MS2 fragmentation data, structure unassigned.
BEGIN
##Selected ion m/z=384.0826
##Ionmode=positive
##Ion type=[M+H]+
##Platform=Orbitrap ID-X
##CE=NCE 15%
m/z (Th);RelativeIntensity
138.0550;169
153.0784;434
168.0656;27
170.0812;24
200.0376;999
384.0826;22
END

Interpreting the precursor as [M+H]+ gives M = 384.0826 - 1.0073, i.e. 383.0753 Da.
formula_candidates=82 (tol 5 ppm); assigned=C16H15F2N3O4S; error=+0.5 ppm; rdbe=10
Given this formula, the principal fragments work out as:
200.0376 C8H10NO3S+, loss of C8H6F2N2O
153.0784 C8H11NO2+, loss of C8H5F2N2O2S
138.0550 C7H8NO2+, loss of C9H8F2N2O2S
Pieces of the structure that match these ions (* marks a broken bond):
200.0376 *[S+]([O-])Cc1nccc(OC)c1OC
153.0784 *Cc1nccc(OC)c1OC
138.0550 *c1nccc(OC)c1OC
So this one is pantoprazole, C16H15F2N3O4S, with SMILES COc1ccnc(C[S+]([O-])c2nc3ccc(OC(F)F)cc3[nH]2)c1OC.
